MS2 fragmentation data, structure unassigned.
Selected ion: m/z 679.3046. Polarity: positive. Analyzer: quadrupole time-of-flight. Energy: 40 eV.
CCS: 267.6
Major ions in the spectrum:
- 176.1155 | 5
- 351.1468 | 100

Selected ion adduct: [2M+Na]+. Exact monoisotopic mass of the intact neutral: 328.1569. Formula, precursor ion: C28H48N8NaO6S2+. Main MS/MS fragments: 176.1155 C8H15N3Na+. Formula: C14H24N4O3S. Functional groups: sulfone; urea; pyrazole. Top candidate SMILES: CCC(C)n1nc(NC(=O)NC2(C)CCS(=O)(=O)C2)cc1C.
